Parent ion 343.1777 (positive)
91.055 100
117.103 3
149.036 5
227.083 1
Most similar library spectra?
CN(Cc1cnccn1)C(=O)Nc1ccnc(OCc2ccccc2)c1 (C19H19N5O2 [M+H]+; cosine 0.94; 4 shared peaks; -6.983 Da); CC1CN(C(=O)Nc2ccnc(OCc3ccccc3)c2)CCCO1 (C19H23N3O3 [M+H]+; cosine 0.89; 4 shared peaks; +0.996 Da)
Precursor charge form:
[M+H]+
Formulas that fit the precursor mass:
C17H27ClN2O3 (-1.7 ppm), C10H24ClFN8O2 (+2.8 ppm), C9H27N8O2PS (-3.2 ppm), C18H22N4O3 (+3.6 ppm), C10H26N6O5S (+5.5 ppm); 46 CHNOPSFCl formulas within 10 ppm
Molecular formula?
C18H22N4O3
Marker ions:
91.055 = benzyl/tropylium
Substructure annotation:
amide; urea; benzene ring; pyridine
Write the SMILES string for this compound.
CC(NC(=O)Nc1ccnc(OCc2ccccc2)c1)C(=O)N(C)C
Which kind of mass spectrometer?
Bruker timsTOF Pro 2
Collision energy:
40 eV
